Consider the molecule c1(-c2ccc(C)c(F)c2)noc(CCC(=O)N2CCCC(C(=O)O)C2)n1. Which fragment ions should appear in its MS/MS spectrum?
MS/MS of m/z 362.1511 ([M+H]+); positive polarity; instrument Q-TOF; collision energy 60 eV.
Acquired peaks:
	m/z=84.081, I=100 (C5H10N+)
	m/z=109.045, I=24 (C7H6F+)
	m/z=112.076, I=51 (C6H10NO+)
	m/z=128.071, I=46 (C6H10NO2+)
	m/z=130.087, I=10 (C6H12NO2+)
	m/z=151.067, I=32 (C8H8FN2+)
	m/z=162.072, I=16
	m/z=184.097, I=18
